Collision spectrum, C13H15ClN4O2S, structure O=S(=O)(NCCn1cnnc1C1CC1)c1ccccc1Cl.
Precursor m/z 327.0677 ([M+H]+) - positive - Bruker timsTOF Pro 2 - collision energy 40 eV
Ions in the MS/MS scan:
strong (>30%): 111.000 174.962
medium (5-30%): 110.072 139.006 218.004
weak (<5%): 75.023 82.040 126.995
Collision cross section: 168.2
